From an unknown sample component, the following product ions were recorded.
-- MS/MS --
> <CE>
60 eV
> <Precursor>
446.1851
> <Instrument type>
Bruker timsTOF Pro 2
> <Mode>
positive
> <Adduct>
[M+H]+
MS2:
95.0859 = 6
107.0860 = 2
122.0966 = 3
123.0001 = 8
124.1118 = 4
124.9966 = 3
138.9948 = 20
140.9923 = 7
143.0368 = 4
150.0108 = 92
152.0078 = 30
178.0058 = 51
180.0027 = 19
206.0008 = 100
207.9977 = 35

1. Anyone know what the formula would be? C23H28ClN3O4
2. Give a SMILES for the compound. CC(C)(C)OC(=O)NC1CCCC2CN(C(=O)c3ncoc3-c3ccccc3Cl)CC21
